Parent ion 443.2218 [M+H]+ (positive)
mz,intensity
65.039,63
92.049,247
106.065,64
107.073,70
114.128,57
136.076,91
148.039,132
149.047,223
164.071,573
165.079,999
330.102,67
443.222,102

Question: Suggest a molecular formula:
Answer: C22H30N6O2S
Question: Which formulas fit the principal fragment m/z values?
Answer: 330.102 C15H16N5O2S+; 165.079 C9H11NO2+; 164.071 C9H10NO2+; 149.047 C8H7NO2+; 148.039 C8H6NO2+; 136.076 C8H10NO+; 107.073 C7H9N+; 106.065 C7H8N+
Question: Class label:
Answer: Aryl thioethers
Question: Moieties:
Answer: secondary amine; aniline nitrogen; benzene ring; pyridine; imidazole
Question: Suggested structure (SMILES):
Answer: CN(C)c1cc2c(cc1Sc1nc3c(N)nccc3n1CCNCC(C)(C)C)OCO2
Question: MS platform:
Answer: Orbitrap ID-X, MSn scans merged into one pseudo-MS2
Question: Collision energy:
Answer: stepped or merged NCE 20/40/45/60
